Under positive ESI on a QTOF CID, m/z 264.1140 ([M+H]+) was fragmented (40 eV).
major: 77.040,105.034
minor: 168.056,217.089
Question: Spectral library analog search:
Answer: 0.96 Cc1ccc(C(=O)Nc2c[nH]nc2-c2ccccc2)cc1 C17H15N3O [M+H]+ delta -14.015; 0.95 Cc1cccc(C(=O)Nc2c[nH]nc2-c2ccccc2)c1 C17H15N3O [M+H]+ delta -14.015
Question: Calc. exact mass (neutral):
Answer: 263.1059
Question: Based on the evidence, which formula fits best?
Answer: C16H13N3O
Question: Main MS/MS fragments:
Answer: 168.056 C10H6N3+; 105.034 C7H5O+; 77.040 C6H5+
Question: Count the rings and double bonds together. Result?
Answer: 12
Question: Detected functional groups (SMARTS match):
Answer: amide; benzene ring; pyrazole
Question: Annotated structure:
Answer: O=C(Nc1c[nH]nc1-c1ccccc1)c1ccccc1
